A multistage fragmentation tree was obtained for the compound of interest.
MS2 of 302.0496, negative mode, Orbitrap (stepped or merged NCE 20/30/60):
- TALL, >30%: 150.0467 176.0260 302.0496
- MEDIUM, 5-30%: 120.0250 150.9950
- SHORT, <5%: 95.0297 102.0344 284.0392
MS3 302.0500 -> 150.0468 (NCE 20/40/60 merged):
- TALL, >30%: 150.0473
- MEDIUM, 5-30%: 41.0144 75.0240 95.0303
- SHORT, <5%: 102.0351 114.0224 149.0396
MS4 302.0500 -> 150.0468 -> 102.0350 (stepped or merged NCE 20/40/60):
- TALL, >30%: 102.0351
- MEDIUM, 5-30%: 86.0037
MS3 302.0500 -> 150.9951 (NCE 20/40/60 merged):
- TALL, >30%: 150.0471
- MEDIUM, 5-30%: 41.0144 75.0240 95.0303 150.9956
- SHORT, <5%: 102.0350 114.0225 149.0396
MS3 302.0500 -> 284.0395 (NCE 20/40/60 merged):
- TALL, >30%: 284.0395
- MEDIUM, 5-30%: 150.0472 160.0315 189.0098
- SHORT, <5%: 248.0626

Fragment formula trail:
C15H10ClFN3O- -(C8H5ClO)-> C7H5FN3- -(FHN2)-> C7H4N-
C15H10ClFN3O- -(C7H6FN3)-> C8H4ClO-
C15H10ClFN3O- -(H2O)-> C15H8ClFN3-
Adduct: [M-H]-
Formula: C15H11ClFN3O
Smiles: O=C(Cc1cccc(Cl)c1)Nc1n[nH]c2cccc(F)c12
Name: EDJ-MED-c8e7a002-13
